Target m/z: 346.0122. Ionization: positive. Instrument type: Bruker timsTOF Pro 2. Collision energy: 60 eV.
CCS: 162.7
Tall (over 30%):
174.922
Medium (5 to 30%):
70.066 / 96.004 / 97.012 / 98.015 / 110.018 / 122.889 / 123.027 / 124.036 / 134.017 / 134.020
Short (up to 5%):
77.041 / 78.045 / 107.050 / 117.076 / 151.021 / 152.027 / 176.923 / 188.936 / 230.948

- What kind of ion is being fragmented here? [M+H]+
- Calculate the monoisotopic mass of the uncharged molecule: 345.0034
- Parent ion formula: C13H17BrNO3S+
- Annotate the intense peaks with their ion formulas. 174.922 C5H4BrS+; 134.020 C8H6S+; 124.036 C7H8S+; 123.027 C7H7S+; 110.018 C6H6S+; 97.012 C5H5S+; 96.004 C5H4S+; 70.066 C4H8N+
- Formula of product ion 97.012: C5H5S+
- Loss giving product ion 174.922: C8H13NO3
- Is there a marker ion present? 70.066 = pyrrolinium (proline/pyrrolidine immonium)
- State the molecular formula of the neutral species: C13H16BrNO3S
- RDBE: 6
- Which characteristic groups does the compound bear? carboxylic acid; amide; pyrrolidine; thiophene; aryl bromide
- Give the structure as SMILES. O=C(O)C1CCCN1C(=O)CCCc1ccc(Br)s1
